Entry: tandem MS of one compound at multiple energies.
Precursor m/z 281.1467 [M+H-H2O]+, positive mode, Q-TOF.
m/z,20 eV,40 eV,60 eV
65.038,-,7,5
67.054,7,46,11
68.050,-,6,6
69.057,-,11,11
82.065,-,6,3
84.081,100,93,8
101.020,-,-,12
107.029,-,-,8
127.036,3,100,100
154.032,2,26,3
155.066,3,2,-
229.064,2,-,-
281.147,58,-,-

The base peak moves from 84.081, C5H10N+, at the lowest energy to 127.036, C7H5F2+, at the highest.
{"fragments": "127.036 C7H5F2+; 84.081 C5H10N+; 69.057 C4H7N+; 67.054 C5H7+", "formula": "C15H20F2N2O2", "smiles": "CC(CNC(=O)NCC(O)C1CC1)c1ccc(F)c(F)c1"}
